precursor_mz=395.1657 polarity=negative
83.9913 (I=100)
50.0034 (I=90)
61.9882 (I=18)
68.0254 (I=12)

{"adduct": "[M-H]-", "formula": "C20H24N6OS", "fragments": "83.9913 C3H2NS-; 68.0254 C2H2N3-; 50.0034 C3N-", "groups": "amide; tertiary amine; benzene ring; piperidine; thiazole", "smiles": "O=C(CN1CCC(Cn2ccnn2)CC1)NC(c1ccccc1)c1nccs1", "instrument": "Orbitrap ID-X", "collision_energy": "60% (normalized)"}
